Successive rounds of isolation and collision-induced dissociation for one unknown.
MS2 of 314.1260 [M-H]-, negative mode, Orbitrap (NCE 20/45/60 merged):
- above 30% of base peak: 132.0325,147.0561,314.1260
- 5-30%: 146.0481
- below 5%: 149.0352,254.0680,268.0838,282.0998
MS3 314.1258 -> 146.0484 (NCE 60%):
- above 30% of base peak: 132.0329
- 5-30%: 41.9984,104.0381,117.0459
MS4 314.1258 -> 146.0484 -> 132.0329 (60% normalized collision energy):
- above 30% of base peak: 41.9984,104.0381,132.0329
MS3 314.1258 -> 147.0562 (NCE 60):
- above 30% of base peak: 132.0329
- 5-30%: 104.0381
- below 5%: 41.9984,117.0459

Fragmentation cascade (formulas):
C15H16N5O3- -(C7H10N3O2)-> C8H6N2O- -(CH2)-> C7H4N2O-
C15H16N5O3- -(C7H9N3O2)-> C8H7N2O-
Q: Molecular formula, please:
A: C15H17N5O3
Q: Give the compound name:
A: N-[1-(2-methoxyethyl)-1H-pyrazol-3-yl]-1-methyl-2-oxo-2,3-dihydro-1H-1,3-benzodiazole-5-carboxamide
Q: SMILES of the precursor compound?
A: COCCn1ccc(NC(=O)c2ccc3c(c2)[nH]c(=O)n3C)n1
